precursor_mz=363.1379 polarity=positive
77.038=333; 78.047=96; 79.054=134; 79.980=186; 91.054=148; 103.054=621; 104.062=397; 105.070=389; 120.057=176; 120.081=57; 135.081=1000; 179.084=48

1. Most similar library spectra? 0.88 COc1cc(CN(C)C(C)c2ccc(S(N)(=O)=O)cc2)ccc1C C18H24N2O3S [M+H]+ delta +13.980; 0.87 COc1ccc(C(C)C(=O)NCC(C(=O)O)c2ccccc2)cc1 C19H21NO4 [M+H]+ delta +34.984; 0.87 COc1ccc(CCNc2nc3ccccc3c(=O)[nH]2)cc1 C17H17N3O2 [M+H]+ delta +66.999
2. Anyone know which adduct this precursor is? [M+H]+
3. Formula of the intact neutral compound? C18H22N2O4S
4. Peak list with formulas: 135.081 C9H11O+; 120.057 C8H8O+; 105.070 C8H9+; 104.062 C8H8+; 103.054 C8H7+; 91.054 C7H7+; 79.980 H2NO2S+; 77.038 C6H5+
5. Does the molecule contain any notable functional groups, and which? amide, methoxy, sulfonamide, benzene ring
6. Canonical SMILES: COc1cc(CC(=O)NC(C)c2cccc(S(N)(=O)=O)c2)ccc1C
7. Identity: 2-(3-methoxy-4-methylphenyl)-N-[1-(3-sulfamoylphenyl)ethyl]acetamide
8. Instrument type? Bruker timsTOF Pro 2
9. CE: 60 eV
10. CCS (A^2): 187.8
